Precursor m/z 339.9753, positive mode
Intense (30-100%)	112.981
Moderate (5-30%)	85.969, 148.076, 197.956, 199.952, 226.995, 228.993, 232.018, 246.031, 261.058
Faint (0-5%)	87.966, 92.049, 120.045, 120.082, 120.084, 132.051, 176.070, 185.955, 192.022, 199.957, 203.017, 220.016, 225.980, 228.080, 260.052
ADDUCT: [M+H]+
FORMULA: C12H10BrN3O2S
FRAGMENTS: 232.018 C10H6N3O2S+; 148.076 C9H10NO+; 112.981 C3HN2OS+
RDBE: 9
SMILES: CC1CN(C(=O)c2cnsn2)c2cc(Br)ccc2O1
NAME: 6-bromo-2-methyl-4-(1,2,5-thiadiazole-3-carbonyl)-3,4-dihydro-2H-1,4-benzoxazine
INSTRUMENT: Bruker timsTOF Pro 2
COLLISION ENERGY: 40 eV
CCS: 160.9
